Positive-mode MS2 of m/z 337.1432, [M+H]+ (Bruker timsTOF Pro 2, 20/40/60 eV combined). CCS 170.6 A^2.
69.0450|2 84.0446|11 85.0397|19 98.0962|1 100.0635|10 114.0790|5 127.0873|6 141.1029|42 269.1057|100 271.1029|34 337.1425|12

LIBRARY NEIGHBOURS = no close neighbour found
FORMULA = C16H21ClN4O2
GROUPS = urea, benzene ring, imidazole, aryl chloride
SMILES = CC(Cn1ccnc1)NC(=O)NCC(C)Oc1ccccc1Cl
